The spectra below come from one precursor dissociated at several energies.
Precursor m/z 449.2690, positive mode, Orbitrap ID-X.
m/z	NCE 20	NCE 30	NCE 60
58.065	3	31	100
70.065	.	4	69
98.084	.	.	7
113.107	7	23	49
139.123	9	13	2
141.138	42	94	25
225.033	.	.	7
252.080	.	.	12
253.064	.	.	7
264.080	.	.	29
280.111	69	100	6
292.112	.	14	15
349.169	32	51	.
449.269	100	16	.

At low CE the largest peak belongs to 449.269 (C22H37N6O2S+); by high CE, 58.065 (C3H8N+) is largest.
Adduct: [M+H]+
Fragments: 349.169 C17H25N4O2S+, 292.112 C14H18N3O2S+, 280.111 C13H18N3O2S+, 264.080 C12H14N3O2S+, 252.080 C11H14N3O2S+, 141.138 C8H17N2+, 139.123 C8H15N2+, 113.107 C6H13N2+
Formula: C22H36N6O2S
Smiles: CCOC(=O)c1sc2nc(CN(C)C)nc(N(C)CCCN3CCN(C)CC3)c2c1C
